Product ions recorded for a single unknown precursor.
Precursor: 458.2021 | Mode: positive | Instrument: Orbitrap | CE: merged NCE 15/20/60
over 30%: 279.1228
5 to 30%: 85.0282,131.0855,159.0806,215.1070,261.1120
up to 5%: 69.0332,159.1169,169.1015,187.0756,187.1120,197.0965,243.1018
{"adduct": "[M+NH4]+", "formula": "C21H28O10", "groups": "lactone; ketone; alcohol; glycoside", "smiles": "CC1=C2C(=O)C=C(COC3OC(CO)C(O)C(O)C3O)C2C2OC(=O)C(C)C2C(O)C1", "name": "Cichorioside B", "main_family": "Asteraceae"}
